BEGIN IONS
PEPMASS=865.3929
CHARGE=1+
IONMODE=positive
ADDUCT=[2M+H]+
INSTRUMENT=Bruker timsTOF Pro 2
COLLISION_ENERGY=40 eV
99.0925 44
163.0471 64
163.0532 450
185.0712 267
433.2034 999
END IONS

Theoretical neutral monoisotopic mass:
432.1944
What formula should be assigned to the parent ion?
C40H57N12O6S2+
Identify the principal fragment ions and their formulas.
185.0712 C11H9N2O+; 163.0532 C5H11N2O2S+; 99.0925 C5H11N2+
Peak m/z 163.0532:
C5H11N2O2S+
MolecularFormula:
C20H28N6O3S
Structure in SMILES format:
Cc1cnn(-c2ccc(C(=O)N3CCN(S(=O)(=O)N4CCN(C)CC4)CC3)cc2)c1
